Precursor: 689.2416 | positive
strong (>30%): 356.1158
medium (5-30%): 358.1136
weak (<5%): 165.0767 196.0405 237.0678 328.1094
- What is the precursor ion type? [2M+Na]+
- Which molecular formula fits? C15H19N5O2S
- Sum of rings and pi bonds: 9
- Inferred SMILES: CC1CN(C(=O)CSCc2nnnn2-c2ccccc2)CCO1
- Instrument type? Bruker timsTOF Pro 2
- Which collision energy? 20/40/60 eV combined
- CCS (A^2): 266.4
